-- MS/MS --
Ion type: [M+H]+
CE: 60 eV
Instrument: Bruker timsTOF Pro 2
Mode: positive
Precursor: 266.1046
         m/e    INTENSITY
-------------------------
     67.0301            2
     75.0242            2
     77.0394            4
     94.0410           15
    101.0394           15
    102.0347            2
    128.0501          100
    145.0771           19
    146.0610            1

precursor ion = C14H12N5O+
diagnostic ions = 77.0394 = phenyl
formula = C14H11N5O
rdbe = 12
groups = amide, aniline nitrogen, benzene ring, pyridine
smiles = Nc1nccnc1C(=O)Nc1ccc2ccccc2n1
